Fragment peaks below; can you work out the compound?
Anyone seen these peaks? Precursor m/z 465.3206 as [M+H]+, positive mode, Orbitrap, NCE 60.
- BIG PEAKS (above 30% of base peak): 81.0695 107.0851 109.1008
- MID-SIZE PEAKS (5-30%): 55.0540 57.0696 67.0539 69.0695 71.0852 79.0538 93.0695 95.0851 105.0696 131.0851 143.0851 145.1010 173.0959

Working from [M+H]+: M = 465.3206 - 1.0073 = 464.3133 Da.
5 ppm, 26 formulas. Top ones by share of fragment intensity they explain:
C27H44O6 -1.0 ppm, 100%
C23H41ClN8 -2.0 ppm, 100%
C28H48OS2 -2.9 ppm, 100%
C28H40N4O2 -3.9 ppm, 100%
Coverage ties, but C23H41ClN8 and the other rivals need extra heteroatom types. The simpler C27H44O6 is right (-1.0 ppm; RDBE 6).
Working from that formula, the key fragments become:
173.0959 C12H13O+, loss of C15H32O5
145.1010 C11H13+, loss of C16H32O6
109.1008 C8H13+, loss of C19H32O6
107.0851 C8H11+, loss of C19H34O6
93.0695 C7H9+, loss of C20H36O6
81.0695 C6H9+, loss of C21H36O6
57.0696 C4H9+, loss of C23H36O6; butyl cation
Substructures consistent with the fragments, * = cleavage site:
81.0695 *C(*)CCC(C)C
57.0696 *CC(C)C
Spectrum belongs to Ponasterone A (C27H44O6); structure given as CC(C)CCC(O)C(C)(O)C1CCC2(O)C3=CC(=O)C4CC(O)C(O)CC4(C)C3CCC12C.
What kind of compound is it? Lipids and lipid-like molecules / Steroids and steroid derivatives
